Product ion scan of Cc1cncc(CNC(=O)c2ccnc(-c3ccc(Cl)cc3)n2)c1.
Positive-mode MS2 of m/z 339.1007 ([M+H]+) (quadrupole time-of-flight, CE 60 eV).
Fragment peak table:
pk 191.037 12
pk 155.061 10
pk 149.071 94
pk 138.011 11
pk 107.074 100
pk 106.066 28
pk 79.055 13
pk 77.039 25
Ion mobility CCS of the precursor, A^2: 192.6
